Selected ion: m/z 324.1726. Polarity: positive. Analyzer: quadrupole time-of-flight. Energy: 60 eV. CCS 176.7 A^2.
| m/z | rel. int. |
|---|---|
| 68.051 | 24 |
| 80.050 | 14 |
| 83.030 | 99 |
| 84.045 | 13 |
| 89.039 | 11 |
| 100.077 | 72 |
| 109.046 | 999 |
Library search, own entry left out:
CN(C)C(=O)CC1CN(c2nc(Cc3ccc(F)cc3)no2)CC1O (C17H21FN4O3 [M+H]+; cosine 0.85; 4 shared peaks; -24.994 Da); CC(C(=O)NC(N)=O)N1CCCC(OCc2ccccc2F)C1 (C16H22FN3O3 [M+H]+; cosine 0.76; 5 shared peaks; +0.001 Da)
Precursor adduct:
[M+H]+
Which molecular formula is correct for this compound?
C16H22FN3O3
Assign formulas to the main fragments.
109.046 C7H6F+; 100.077 C5H10NO+
Telltale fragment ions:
109.046 = fluorobenzyl
What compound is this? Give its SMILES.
COC1CC(C(N)=O)N(CC(=O)N(C)Cc2ccc(F)cc2)C1
Which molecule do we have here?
(2S,4S)-1-({[(4-fluorophenyl)methyl](methyl)carbamoyl}methyl)-4-methoxypyrrolidine-2-carboxamide
